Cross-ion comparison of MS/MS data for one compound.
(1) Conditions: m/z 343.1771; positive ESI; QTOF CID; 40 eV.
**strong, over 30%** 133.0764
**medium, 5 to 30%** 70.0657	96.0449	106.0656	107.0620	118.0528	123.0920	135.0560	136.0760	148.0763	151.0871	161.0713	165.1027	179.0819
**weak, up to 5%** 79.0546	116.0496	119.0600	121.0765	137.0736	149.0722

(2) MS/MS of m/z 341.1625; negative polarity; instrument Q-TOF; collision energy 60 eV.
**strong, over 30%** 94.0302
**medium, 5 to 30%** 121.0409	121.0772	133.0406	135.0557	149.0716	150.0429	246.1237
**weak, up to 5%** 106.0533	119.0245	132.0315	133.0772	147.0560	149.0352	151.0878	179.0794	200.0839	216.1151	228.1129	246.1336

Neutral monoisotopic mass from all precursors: 342.1698 from 343.1771 as [M+H]+; 342.1698 from 341.1625 as [M-H]-.
{"formula": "C18H22N4O3", "fragments": "from the [M-H]- precursor, 246.1237 C13H16N3O2-, 133.0406 C7H5N2O-, 121.0772 C7H9N2-, 121.0409 C6H5N2O-, 94.0302 C5H4NO-", "smiles": "O=C(c1c[nH]nc1C1CCOCC1)N1CCC(Oc2ccccn2)C1"}
